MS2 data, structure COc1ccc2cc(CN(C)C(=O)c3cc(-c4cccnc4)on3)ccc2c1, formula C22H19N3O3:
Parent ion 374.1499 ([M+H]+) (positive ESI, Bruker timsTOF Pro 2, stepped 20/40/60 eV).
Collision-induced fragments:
{"ions": {"171.0809": [100, "C12H11O+"], "128.0625": [23, "C10H8+"], "374.1506": [17, "C22H20N3O3+"], "317.1286": 11, "156.0574": [6, "C9H6N3+"], "106.0291": 4, "210.0915": [3, "C14H12NO+"], "147.0554": [3, "C8H7N2O+"]}}
Ion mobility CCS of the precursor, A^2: 182.4
